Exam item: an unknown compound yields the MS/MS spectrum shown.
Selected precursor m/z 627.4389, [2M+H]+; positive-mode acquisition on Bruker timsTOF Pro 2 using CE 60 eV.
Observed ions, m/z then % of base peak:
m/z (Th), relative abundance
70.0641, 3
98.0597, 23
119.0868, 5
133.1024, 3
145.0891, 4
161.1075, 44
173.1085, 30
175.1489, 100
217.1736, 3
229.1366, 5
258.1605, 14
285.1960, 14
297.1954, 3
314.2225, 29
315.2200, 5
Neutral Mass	313.2154
Precursor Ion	C38H55N6O2+
Fragments	314.2225 C19H28N3O+, 258.1605 C15H20N3O+, 175.1489 C13H19+, 173.1085 C11H13N2+, 161.1075 C10H13N2+
Diagnostic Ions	70.0641 = pyrrolinium (proline/pyrrolidine immonium)
Formula	C19H27N3O
Rdbe	8
Groups	secondary amine, benzene ring, pyrrolidine
Smiles	Cc1cc(C(C)(C)C)cc(C)c1Cc1noc(C2CCNC2)n1
